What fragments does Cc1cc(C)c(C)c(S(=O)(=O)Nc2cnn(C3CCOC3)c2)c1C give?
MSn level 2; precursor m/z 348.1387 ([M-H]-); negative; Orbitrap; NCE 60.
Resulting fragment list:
strong (>30%): 63.9621 197.0643
medium (5-30%): 61.9703 133.1022
weak (<5%): 149.0971
